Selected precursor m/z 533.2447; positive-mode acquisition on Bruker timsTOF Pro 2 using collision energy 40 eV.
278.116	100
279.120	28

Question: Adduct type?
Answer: [2M+Na]+
Question: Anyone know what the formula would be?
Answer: C13H18FNO3
